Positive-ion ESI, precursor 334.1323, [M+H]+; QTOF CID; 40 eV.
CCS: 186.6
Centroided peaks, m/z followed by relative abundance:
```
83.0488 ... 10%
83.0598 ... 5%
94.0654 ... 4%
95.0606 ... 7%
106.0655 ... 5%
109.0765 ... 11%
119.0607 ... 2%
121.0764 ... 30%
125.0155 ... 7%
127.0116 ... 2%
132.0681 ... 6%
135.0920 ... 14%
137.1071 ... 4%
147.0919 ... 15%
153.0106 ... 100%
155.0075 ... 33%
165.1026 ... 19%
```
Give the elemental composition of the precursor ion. C17H21ClN3O2+. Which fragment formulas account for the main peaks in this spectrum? 165.1026 C9H13N2O+; 153.0106 C8H6ClO+; 147.0919 C9H11N2+; 135.0920 C8H11N2+; 121.0764 C7H9N2+; 109.0765 C6H9N2+; 95.0606 C5H7N2+; 83.0488 C5H7O+. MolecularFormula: C17H20ClN3O2. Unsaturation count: 9. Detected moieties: amide, benzene ring, pyrazole, aryl chloride. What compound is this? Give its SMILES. Cc1ccc(C(=O)NC2CCOC(c3ccnn3C)C2)c(Cl)c1.
